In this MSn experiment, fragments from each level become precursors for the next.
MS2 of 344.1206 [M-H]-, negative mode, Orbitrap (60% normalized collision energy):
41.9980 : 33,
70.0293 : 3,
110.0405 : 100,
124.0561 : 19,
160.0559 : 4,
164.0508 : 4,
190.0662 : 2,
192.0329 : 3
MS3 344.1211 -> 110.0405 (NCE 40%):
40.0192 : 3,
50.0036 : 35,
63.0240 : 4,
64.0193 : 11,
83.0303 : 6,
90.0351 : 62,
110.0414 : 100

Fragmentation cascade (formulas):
C18H16F2N3O2- -(C12H11FN2O2)-> C6H5FN-
FORMULA	C18H17F2N3O2
SMILES	Cc1cc(N2CCC(NC(=O)Nc3ccc(F)cc3)C2=O)ccc1F
NAME	3-[1-(4-FLUORO-3-METHYLPHENYL)-2-OXOPYRROLIDIN-3-YL]-1-(4-FLUOROPHENYL)UREA
